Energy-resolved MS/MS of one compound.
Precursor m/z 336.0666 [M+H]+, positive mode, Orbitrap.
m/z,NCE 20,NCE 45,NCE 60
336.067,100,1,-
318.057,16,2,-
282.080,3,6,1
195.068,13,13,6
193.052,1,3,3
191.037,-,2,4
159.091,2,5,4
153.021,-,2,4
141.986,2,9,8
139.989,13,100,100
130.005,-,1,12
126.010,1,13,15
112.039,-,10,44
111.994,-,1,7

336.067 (C16H16Cl2N3O+) dominates at low energy and 139.989 (C6H3ClNO+) at high energy.
Based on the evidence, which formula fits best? C16H15Cl2N3O. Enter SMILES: O=C(Nc1cccc(Cl)c1N1CCCC1)c1cccnc1Cl.
